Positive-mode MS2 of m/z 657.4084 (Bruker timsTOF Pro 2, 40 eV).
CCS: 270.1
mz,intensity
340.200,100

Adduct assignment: [2M+Na]+
Monoisotopic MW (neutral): 317.2103
Based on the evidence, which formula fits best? C18H27N3O2
